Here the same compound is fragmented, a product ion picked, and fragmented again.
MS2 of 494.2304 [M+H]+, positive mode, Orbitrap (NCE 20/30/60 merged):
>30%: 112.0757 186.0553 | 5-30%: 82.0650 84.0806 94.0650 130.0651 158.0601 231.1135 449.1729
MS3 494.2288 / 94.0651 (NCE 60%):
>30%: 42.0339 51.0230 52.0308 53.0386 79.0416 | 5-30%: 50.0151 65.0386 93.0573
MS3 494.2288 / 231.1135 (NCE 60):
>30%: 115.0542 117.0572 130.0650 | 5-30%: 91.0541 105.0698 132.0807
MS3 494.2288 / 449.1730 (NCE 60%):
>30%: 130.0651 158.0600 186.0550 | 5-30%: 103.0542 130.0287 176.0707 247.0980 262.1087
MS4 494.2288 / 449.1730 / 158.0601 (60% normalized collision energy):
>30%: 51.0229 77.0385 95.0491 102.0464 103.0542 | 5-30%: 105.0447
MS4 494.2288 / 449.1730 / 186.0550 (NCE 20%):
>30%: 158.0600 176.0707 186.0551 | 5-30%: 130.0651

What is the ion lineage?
C28H28N7O2+, minus C22H20N6O2 gives C6H8N+
C28H28N7O2+, minus C15H13N5 gives C13H15N2O2+
C28H28N7O2+, minus C2H7N gives C26H21N6O2+, minus C16H13N5O gives C10H8NO+
C28H28N7O2+, minus C2H7N gives C26H21N6O2+, minus C15H13N5 gives C11H8NO2+
Formula	C28H27N7O2
Name	JNK-IN-7
Smiles	c1(NC(=O)C=CCN(C)C)cccc(C(=O)Nc2ccc(Nc3nccc(-c4cccnc4)n3)cc2)c1
